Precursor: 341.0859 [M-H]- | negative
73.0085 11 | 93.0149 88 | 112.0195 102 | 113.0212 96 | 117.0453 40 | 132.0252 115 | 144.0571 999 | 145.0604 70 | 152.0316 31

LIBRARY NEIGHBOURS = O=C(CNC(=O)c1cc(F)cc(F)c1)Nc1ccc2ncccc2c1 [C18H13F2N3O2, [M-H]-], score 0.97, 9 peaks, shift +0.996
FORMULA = C17H12F2N4O2
FRAGMENTS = 144.0571 C8H6N3-; 132.0252 C8H3FN-; 113.0212 C6H3F2-; 112.0195 C8H2N-; 93.0149 C6H2F-
NAME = 2-[(3,5-difluorophenyl)formamido]-N-(quinoxalin-6-yl)acetamide
SMILES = N(CC(=O)Nc1ccc2nccnc2c1)C(=O)c1cc(F)cc(F)c1
INSTRUMENT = Bruker timsTOF Pro 2
COLLISION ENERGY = 60 eV
CCS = 179.7
